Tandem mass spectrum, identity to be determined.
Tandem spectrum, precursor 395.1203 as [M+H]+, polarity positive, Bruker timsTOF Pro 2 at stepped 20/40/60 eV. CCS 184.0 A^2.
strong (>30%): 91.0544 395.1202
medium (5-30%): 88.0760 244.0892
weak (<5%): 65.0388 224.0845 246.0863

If [M+H]+ is correct, the neutral compound is 395.1203 - 1.0073 = 394.1130 Da.
Taking C19H23ClN2O3S from the 185 candidates at 10 ppm (+3.1 ppm error, RDBE 9).
Assigned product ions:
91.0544 C7H7+, loss of C12H17ClN2O3S; benzyl/tropylium
88.0760 C4H10NO+, loss of C15H14ClNO2S
This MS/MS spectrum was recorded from O=S(=O)(Cc1ccccc1)NCC(c1ccccc1Cl)N1CCOCC1, which has the formula C19H23ClN2O3S.
